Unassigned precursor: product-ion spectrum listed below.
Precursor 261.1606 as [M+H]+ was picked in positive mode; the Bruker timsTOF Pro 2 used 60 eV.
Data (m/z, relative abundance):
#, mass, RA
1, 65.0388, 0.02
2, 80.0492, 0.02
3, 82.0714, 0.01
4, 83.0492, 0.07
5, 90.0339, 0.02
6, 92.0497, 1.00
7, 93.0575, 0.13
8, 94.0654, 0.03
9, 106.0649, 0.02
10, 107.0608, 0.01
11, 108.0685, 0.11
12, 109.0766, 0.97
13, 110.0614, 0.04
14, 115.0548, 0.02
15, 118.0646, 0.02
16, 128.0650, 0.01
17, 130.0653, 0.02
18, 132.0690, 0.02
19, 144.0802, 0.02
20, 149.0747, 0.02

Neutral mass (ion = [M+H]+): 261.1606 - 1.0073 = 260.1533 Da.
Accurate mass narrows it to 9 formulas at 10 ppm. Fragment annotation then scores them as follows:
C8H20N8S +0.6 ppm, 95%
C15H20N2O2 +3.3 ppm, 98%
C8H17FN8O +9.2 ppm, 98%
C12H24N2O2S -9.7 ppm, 55%
Equal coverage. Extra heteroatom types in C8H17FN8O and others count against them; C15H20N2O2 stands (+3.3 ppm, RDBE 7).
Can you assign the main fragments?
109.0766 C6H9N2+, loss of C9H12O2
108.0685 C6H8N2+, loss of C9H13O2
93.0575 C6H7N+, loss of C9H14NO2
92.0497 C6H6N+, loss of C9H15NO2
83.0492 C5H7O+, loss of C10H14N2O
Fragment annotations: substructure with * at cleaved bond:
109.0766 *Nc1cccc(N*)c1
108.0685 *Nc1cccc(N*)c1
83.0492 *C(=O)C1CC1C
Identified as CC(C)C(=O)Nc1cccc(NC(=O)C2CC2C)c1 (molecular formula C15H20N2O2).
